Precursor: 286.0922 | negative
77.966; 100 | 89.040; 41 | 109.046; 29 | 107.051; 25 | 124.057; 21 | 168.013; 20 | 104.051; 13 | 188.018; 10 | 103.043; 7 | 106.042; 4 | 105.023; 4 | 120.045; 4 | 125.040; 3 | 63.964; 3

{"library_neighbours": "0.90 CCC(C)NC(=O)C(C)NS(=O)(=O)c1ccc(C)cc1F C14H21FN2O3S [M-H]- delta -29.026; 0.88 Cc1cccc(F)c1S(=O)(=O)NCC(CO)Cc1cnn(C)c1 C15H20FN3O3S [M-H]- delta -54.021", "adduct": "[M-H]-", "formula": "C13H18FNO3S", "fragments": "188.018 C7H7FNO2S-, 168.013 C7H6NO2S-, 109.046 C7H6F-, 89.040 C7H5-, 77.966 NO2S-", "smiles": "Cc1ccc(S(=O)(=O)NCC2CCCC2O)c(F)c1", "instrument": "Bruker timsTOF Pro 2", "collision_energy": "60 eV", "ccs": "165.7"}
